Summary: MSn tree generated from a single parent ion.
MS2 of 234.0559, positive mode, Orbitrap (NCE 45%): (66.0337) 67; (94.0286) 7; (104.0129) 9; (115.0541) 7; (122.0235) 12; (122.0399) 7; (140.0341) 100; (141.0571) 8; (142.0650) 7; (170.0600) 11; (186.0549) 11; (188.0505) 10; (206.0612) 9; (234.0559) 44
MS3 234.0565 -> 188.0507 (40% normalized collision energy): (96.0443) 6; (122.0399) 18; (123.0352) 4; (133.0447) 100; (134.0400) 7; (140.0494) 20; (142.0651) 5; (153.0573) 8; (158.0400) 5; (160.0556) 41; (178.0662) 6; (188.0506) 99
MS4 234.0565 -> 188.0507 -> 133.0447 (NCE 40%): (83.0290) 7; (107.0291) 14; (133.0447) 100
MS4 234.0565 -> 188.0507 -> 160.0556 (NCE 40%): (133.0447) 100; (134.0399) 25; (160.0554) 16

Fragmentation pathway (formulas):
C12H9FNO3+ -(CH2O2)-> C11H7FNO+ -(C2HNO)-> C9H6F+
C12H9FNO3+ -(CH2O2)-> C11H7FNO+ -(CO)-> C10H7FN+
adduct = [M+H]+
formula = C12H8FNO3
smiles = O(c1cc(C(=O)O)ccn1)c1ccccc1F
